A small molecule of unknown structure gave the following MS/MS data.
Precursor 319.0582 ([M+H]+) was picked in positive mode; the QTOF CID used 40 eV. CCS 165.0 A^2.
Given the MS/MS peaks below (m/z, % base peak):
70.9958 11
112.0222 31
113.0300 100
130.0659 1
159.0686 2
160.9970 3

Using [M+H]+, the arithmetic 319.0582 - 1.0073 gives 318.0509 Da for M.
Elemental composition C15H14N2O2S2 (+3.9 ppm, RDBE 10), picked from 90 formulas within 10 ppm.
Product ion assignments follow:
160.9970 C5H7NOS2+, loss of C10H8NO
113.0300 C5H7NS+, loss of C10H8NO2S
112.0222 C5H6NS+, loss of C10H9NO2S
Fragment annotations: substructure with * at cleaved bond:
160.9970 *S(=O)Cc1csc(C)n1
113.0300 *Cc1csc(C)n1
112.0222 *Cc1csc(C)n1
Annotated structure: 5-{[(2-methyl-1,3-thiazol-4-yl)methanesulfinyl]methyl}-3-phenyl-1,2-oxazole (C15H14N2O2S2), Cc1nc(CS(=O)Cc2cc(-c3ccccc3)no2)cs1
